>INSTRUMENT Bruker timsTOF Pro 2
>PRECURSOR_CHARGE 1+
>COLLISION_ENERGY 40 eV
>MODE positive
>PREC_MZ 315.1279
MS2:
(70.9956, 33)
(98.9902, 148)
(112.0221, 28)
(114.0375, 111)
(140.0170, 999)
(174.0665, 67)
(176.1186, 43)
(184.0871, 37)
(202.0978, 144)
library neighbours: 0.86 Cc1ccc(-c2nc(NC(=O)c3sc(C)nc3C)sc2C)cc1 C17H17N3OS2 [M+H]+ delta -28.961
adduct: [M+H]+
neutral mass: 314.1201
formula: C16H18N4OS
fragments: 202.0978 C11H12N3O+, 176.1186 C10H14N3+, 174.0665 C9H8N3O+, 140.0170 C6H6NOS+, 114.0375 C5H8NS+
groups: amide; benzene ring; imidazole; thiazole
smiles: CCn1c(NC(=O)c2nc(C)sc2C)nc2cc(C)ccc21
